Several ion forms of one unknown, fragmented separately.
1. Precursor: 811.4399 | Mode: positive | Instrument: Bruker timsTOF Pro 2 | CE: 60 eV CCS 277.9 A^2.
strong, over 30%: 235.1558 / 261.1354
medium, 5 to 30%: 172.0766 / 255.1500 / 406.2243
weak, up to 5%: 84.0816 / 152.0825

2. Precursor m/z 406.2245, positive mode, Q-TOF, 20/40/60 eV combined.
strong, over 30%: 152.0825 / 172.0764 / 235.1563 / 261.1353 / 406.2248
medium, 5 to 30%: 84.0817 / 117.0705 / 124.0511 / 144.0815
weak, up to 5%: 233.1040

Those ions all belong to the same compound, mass 405.2163 from 811.4399 as [2M+H]+; 405.2172 from 406.2245 as [M+H]+.
formula	C23H27N5O2
fragments	from the [2M+H]+ precursor, 406.2243 C23H28N5O2+; 261.1354 C13H17N4O2+; 255.1500 C16H19N2O+; 235.1558 C12H19N4O+; 172.0766 C11H10NO+
smiles	Cc1cc(C)c2cc(C(=O)N3CCCC(n4ncc(N5CCC5)cc4=O)C3)[nH]c2c1
